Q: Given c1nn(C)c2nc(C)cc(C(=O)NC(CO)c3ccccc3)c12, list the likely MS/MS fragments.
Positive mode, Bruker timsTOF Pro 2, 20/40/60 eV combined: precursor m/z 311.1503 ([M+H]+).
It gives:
77.0389 52
103.0545 101
105.0452 296
119.0610 65
121.0713 52
133.0635 38
146.0719 126
147.0795 312
162.1028 50
174.0665 122
191.0933 382
311.1511 999
CCS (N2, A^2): 181.2
